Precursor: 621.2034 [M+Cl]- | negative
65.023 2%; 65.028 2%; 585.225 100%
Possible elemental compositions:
C31H31FN6O5 (0.0 ppm), C26H32ClFN10O3 (+1.5 ppm), C27H40Cl2F4N2O3 (-2.1 ppm), C19H39F4N6O6PS (+2.5 ppm), C21H38ClF2N8O5P (-3.3 ppm); 308 CHNOPSFCl formulas within 5 ppm
What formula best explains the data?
C31H31FN6O5
Identify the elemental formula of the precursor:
C31H31ClFN6O5-
What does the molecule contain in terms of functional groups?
amide; tertiary amine; benzene ring; pyridine; morpholine; aryl fluoride
Compound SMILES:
O=C(NCCN1CCOCC1)c1cc2c(Oc3ccc(NC(=O)C4(C(=O)Nc5ccc(F)cc5)CC4)cc3)ccnc2[nH]1
Molecule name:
Tyrosine kinase inhibitor
Which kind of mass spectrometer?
Orbitrap ID-X
Collision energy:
NCE 15%
